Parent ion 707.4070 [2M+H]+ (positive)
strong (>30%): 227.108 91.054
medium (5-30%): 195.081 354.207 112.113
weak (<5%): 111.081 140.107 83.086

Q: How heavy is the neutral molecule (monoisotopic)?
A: 353.1991
Q: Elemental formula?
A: C22H27NO3
Q: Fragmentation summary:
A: 354.207 C22H28NO3+; 227.108 C15H15O2+; 195.081 C14H11O+; 112.113 C7H14N+; 91.054 C7H7+
Q: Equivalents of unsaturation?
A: 10
Q: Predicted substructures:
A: amide, methoxy, benzene ring
Q: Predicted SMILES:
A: c1ccc(COc2ccc(CNC(=O)C3CCCCC3)cc2OC)cc1
Q: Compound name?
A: N-{[4-(benzyloxy)-3-methoxyphenyl]methyl}cyclohexanecarboxamide
Q: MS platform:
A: Bruker timsTOF Pro 2
Q: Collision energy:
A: 40 eV
Q: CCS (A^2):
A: 272.4
